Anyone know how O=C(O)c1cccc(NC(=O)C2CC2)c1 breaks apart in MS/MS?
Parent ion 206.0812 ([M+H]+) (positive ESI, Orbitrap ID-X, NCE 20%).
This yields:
**high (over 30%)** 188.0704
**mid (5 to 30%)** 206.0809; 164.0341; 69.0334; 138.0549; 120.0443
**low (up to 5%)** 94.0650; 136.0391
